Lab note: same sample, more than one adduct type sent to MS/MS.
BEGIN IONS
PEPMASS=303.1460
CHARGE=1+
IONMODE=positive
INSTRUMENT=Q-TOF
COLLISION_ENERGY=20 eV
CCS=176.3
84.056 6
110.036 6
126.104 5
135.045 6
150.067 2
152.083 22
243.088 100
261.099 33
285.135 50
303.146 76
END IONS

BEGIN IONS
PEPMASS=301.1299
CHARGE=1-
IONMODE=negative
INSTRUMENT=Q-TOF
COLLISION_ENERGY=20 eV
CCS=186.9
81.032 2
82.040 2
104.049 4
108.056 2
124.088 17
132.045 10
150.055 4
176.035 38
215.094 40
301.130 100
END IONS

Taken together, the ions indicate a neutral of 302.1387 from 303.1460 as [M+H]+, 302.1372 from 301.1299 as [M-H]-.
{"formula": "C15H18N4O3", "fragments": "from the [M+H]+ precursor, 285.135 C15H17N4O2+, 261.099 C12H13N4O3+, 243.088 C12H11N4O2+, 152.083 C7H10N3O+, 110.036 C4H4N3O+", "smiles": "c1ccc(C(=O)O)cc1CNC(=O)Nc1cnn(C(C)C)c1"}
